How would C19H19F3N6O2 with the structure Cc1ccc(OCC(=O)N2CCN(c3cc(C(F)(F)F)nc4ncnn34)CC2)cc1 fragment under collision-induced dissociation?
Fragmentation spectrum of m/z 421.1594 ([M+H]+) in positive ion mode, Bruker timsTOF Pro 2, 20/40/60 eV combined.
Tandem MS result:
91.055 3 <C7H7+>, 111.068 2, 121.065 6 <C8H9O+>, 202.047 41, 216.050 51 <C7H5F3N5+>, 218.118 5 <C13H16NO2+>, 228.050 2 <C8H5F3N5+>, 229.057 26, 230.065 20 <C8H7F3N5+>, 271.092 3 <C10H10F3N6+>, 273.107 6 <C10H12F3N6+>, 421.161 100 <C19H20F3N6O2+>
Collision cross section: 182.3
